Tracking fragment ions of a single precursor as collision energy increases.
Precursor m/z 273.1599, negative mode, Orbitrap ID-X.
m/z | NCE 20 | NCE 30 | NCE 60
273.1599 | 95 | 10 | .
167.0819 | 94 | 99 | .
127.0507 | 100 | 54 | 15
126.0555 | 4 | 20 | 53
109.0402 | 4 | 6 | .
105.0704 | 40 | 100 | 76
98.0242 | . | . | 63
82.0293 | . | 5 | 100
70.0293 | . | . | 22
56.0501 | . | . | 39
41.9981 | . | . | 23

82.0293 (C4H4NO-) becomes the base peak at high energy, while 127.0507 (C5H7N2O2-) holds that role at low energy.
Question: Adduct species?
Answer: [M-H]-
Question: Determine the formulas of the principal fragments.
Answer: 167.0819 C8H11N2O2-, 127.0507 C5H7N2O2-, 126.0555 C6H8NO2-, 105.0704 C8H9-, 98.0242 C4H4NO2-, 82.0293 C4H4NO-, 70.0293 C3H4NO-, 56.0501 C3H6N-
Question: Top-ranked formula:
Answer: C16H22N2O2
Question: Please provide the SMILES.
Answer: Cc1ccccc1CC(C)(C)NC(=O)C1CCC(=O)N1
